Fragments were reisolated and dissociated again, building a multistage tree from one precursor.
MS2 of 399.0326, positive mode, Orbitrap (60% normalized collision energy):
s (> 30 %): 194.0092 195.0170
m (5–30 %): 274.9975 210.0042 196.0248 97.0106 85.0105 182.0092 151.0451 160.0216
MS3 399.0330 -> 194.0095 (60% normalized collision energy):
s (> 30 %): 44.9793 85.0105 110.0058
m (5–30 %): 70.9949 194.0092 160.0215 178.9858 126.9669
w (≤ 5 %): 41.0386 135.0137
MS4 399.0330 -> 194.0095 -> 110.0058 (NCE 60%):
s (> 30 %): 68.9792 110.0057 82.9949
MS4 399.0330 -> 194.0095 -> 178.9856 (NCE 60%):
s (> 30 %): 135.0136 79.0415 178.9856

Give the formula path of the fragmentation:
C16H19N2O2S4+ -(C7H11NO2S2)-> C9H8NS2+ -(C4H4S)-> C5H4NS+
C16H19N2O2S4+ -(C7H11NO2S2)-> C9H8NS2+ -(CH3)-> C8H5NS2+
Q: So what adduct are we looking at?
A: [M+H]+
Q: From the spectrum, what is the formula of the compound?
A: C16H18N2O2S4
Q: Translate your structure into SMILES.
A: CCc1csc(-c2ccc(S(=O)(=O)NC(CC)c3cccs3)s2)n1
Q: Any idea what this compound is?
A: 5-(4-ETHYL-1,3-THIAZOL-2-YL)-N-[1-(THIOPHEN-2-YL)PROPYL]THIOPHENE-2-SULFONAMIDE
